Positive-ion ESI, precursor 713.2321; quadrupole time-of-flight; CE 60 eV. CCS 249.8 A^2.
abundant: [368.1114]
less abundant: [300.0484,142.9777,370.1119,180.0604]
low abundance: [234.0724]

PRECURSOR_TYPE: [2M+Na]+. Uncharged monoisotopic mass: 345.1210. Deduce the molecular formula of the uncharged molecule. C16H21F2NO3S. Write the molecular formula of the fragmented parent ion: C32H42F4N2NaO6S2+. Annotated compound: 3-(cyclopentanesulfonyl)-N-[1-(2,4-difluorophenyl)ethyl]propanamide. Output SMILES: CC(NC(=O)CCS(=O)(=O)C1CCCC1)c1ccc(F)cc1F.
